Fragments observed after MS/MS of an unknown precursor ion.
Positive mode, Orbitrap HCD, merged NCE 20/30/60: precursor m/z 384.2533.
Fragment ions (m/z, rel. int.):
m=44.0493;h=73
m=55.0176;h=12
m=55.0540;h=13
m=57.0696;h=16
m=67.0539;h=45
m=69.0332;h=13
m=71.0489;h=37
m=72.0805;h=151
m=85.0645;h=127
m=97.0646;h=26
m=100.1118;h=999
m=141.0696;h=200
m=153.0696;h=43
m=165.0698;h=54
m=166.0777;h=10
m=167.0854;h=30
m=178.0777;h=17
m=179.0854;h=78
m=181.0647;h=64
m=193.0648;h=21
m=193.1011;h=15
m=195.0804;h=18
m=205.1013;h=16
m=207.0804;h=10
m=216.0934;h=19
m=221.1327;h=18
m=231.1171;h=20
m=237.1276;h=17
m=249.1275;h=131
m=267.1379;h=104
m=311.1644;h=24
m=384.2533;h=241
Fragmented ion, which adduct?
[M+H]+
From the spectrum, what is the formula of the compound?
C24H33NO3
Elucidated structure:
CCN(CC)CCOC(=O)C(Cc1cccc2ccccc12)CC1CCCO1
